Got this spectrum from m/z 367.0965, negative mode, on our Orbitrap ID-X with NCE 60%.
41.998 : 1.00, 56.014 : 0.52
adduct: [M+Cl]-
candidate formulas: C19H16N4O2 (-0.7 ppm), C16H20ClF3N2 (+1.2 ppm), C16H22F2O3S (+4.0 ppm); 35 CHNOPSFCl formulas within 5 ppm
formula: C19H16N4O2
smiles: CC(Cc1nc(-c2ccccc2)no1)NC(=O)c1cccc(C#N)c1
